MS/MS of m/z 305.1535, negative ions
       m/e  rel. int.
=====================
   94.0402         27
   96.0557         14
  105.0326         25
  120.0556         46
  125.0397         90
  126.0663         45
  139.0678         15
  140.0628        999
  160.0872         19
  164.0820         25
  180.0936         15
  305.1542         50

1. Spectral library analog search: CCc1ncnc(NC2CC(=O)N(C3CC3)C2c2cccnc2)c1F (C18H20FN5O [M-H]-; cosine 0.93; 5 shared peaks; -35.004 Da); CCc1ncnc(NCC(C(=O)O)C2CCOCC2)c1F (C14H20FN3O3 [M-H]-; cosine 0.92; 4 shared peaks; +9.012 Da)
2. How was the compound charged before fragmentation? [M-H]-
3. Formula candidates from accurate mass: C14H19FN6O (+1.1 ppm), C16H23ClN4 (-1.1 ppm), C17H18N6 (+4.8 ppm), C14H22N6S (-6.2 ppm); 26 CHNOPSFCl formulas within 10 ppm
4. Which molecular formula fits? C14H19FN6O
5. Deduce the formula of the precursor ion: C14H18FN6O-
6. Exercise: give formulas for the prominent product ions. 140.0628 C6H7FN3-; 126.0663 C5H8N3O-; 120.0556 C6H6N3-
7. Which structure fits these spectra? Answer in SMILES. CCc1ncnc(NC2CCc3nc(COC)nn3C2)c1F
8. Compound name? 6-ethyl-5-fluoro-N-[2-(methoxymethyl)-5H,6H,7H,8H-[1,2,4]triazolo[1,5-a]pyridin-6-yl]pyrimidin-4-amine
9. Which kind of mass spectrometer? Bruker timsTOF Pro 2
10. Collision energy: 40 eV
11. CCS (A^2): 178.1
